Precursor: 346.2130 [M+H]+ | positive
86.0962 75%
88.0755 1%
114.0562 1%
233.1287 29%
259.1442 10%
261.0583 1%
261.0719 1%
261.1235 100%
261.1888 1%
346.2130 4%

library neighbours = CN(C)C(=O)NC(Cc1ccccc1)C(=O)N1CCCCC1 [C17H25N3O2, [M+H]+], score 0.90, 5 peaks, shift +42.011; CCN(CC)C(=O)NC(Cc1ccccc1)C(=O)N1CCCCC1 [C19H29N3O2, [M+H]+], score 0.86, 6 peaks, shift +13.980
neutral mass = 345.2052
candidate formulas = C11H29ClFN7O2 (+0.6 ppm), C10H29FN7O3P (+1.1 ppm), C19H27N3O3 (+1.4 ppm), C15H31F3NO2P (+3.7 ppm); 15 CHNOPSFCl formulas within 5 ppm
formula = C19H27N3O3
fragments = 261.1235 C14H17N2O3+, 259.1442 C15H19N2O2+, 233.1287 C13H17N2O2+, 86.0962 C5H12N+
smiles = O=C(NC(Cc1ccccc1)C(=O)N1CCCCC1)N1CCOCC1
instrument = Orbitrap ID-X
collision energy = NCE 15
